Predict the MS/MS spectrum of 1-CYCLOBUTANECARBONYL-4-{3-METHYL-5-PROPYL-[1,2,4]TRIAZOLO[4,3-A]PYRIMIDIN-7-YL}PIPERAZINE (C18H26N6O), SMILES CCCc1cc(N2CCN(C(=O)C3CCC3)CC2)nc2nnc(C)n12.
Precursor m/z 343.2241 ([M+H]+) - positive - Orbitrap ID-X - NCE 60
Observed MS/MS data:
55.0542 ... 62 = C4H7+
56.0494 ... 36 = C3H6N+
69.0334 ... 34 = C4H5O+
70.0650 ... 128 = C4H8N+
82.0650 ... 85 = C5H8N+
96.0806 ... 58 = C6H10N+
123.0915 ... 36 = C7H11N2+
124.0756 ... 350 = C7H10NO+
152.1069 ... 98 = C9H14NO+
192.1243 ... 59 = C9H14N5+
193.1084 ... 30
204.1244 ... 30 = C10H14N5+
218.1402 ... 426 = C11H16N5+
261.1822 ... 759 = C13H21N6+
315.1928 ... 1000 = C16H23N6O+
343.2236 ... 92 = C18H27N6O+
